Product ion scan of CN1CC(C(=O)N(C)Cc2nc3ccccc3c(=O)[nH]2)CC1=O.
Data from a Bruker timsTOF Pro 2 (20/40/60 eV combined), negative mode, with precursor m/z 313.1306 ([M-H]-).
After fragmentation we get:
+++ [>30%]	313.1304 [C16H17N4O3-], 188.0829 [C10H10N3O-]
++ [5-30%]	158.0482 [C9H6N2O-], 145.0405 [C8H5N2O-]
+ [<5%]	159.0556 [C9H7N2O-]
CCS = 176.1
